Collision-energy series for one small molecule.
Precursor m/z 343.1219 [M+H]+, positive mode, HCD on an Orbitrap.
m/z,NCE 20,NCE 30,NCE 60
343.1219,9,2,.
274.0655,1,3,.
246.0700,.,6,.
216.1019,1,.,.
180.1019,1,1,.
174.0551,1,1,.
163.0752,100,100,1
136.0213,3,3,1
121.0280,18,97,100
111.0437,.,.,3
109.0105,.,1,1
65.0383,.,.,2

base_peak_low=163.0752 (C10H11O2+); base_peak_high=121.0280 (C7H5O2+)
fragments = 163.0752 C10H11O2+, 121.0280 C7H5O2+
formula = C17H18N4O2S
smiles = CC(C)Oc1ccc(C(=O)NCc2cn(-c3ccsc3)nn2)cc1
